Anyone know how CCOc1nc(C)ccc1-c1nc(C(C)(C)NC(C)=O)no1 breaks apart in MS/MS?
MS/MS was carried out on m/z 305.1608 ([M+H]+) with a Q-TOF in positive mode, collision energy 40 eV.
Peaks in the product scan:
mz	Relative	Ion
136.0397	100.0
164.0710	22.1
108.0450	10.7	C6H6NO+
151.0509	4.1	C7H7N2O2+
218.0939	3.4	C11H12N3O2+
138.0556	3.1
80.0499	3.1	C5H6N+
135.0561	2.6
CCS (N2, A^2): 170.3
